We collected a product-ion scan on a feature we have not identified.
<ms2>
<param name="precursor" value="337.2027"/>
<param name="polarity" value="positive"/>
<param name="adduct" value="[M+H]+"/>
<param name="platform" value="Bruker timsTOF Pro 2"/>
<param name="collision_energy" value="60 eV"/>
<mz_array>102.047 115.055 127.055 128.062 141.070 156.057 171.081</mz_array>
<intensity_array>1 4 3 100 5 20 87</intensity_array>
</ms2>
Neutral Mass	336.1950
Precursor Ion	C20H25N4O+
Formula	C20H24N4O
Rdbe	11
Groups	methoxy, tertiary amine, benzene ring, piperidine
Smiles	n1cn(C)c(C2CCN(Cc3ccc4cc(OC)ccc4c3)CC2)n1
